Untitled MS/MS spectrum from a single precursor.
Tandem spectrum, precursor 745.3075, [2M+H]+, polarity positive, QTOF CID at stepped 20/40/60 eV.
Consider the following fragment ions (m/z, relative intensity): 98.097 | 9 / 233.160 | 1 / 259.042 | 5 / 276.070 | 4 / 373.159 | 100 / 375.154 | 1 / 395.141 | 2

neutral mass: 372.1508
precursor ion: C40H49N4O6S2+
fragments: 276.070 C14H14NO3S+; 259.042 C14H11O3S+; 98.097 C6H12N+
formula: C20H24N2O3S
rdbe: 10
groups: amide; sulfone; secondary amine; benzene ring; piperidine
smiles: c1cccc(S(=O)(=O)Cc2cccc(C(=O)NC3CCNC(C)C3)c2)c1
name: 3-[(benzenesulfonyl)methyl]-N-(2-methylpiperidin-4-yl)benzamide
